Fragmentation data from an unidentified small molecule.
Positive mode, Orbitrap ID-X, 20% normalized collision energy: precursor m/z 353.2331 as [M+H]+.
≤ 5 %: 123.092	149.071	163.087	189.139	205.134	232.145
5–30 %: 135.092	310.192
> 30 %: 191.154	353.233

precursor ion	C21H29N4O+
formula	C21H28N4O
rdbe	10
smiles	O=C(Cc1cnn2c1CCCC2)N1CCN(CCc2ccccc2)CC1
